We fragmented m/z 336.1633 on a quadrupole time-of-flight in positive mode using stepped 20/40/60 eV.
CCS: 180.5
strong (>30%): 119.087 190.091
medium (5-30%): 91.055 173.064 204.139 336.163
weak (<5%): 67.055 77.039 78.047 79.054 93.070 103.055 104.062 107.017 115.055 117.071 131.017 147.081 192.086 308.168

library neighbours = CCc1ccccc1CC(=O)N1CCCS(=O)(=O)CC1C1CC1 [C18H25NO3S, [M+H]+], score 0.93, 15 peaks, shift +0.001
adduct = [M+H]+
neutral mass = 335.1555
formula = C18H25NO3S
rdbe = 7
smiles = CCc1cccc(CC(=O)N2CCCS(=O)(=O)CC2C2CC2)c1
name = 3-cyclopropyl-4-[2-(3-ethylphenyl)acetyl]-1lambda6,4-thiazepane-1,1-dione
